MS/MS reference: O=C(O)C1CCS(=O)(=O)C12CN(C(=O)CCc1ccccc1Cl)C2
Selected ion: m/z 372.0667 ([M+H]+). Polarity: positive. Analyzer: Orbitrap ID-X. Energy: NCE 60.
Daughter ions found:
95.0490 5 C6H7O+
97.0104 23 C5H5S+
103.0540 75 C8H7+
125.0056 3 C6H5OS+
125.0151 24 C7H6Cl+
139.0309 100 C8H8Cl+
153.0005 31 C7H5O2S+
171.0112 4 C7H7O3S+
